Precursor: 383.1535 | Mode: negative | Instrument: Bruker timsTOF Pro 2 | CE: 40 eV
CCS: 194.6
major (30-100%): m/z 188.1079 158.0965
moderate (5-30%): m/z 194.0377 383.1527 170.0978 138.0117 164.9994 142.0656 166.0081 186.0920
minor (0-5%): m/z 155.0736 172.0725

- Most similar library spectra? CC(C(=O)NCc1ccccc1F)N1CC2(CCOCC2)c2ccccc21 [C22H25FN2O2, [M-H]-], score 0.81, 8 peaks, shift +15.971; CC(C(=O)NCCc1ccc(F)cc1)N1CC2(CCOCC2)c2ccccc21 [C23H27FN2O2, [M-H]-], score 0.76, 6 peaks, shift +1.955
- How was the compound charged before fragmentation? [M-H]-
- What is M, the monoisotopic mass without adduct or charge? 384.1605
- Formula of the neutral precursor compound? C22H25ClN2O2
- Report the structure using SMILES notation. CC(C(=O)NCc1ccc(Cl)cc1)N1CC2(CCOCC2)c2ccccc21
